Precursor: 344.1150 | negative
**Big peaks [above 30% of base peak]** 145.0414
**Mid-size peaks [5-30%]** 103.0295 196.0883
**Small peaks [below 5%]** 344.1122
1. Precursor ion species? [M-H]-
2. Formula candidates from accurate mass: C13H22F3NO4S (+0.3 ppm), C19H15N5O2 (-0.9 ppm), C12H21F2NO8 (-3.6 ppm), C11H19F4N5OS (-6.9 ppm); 62 CHNOPSFCl formulas within 10 ppm
3. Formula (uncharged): C19H15N5O2
4. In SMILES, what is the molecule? O=C(Nc1ccc(Cn2cccn2)cc1)c1cc(-c2ccncc2)on1
5. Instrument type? Bruker timsTOF Pro 2
6. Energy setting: 20 eV
7. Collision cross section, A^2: 276.3
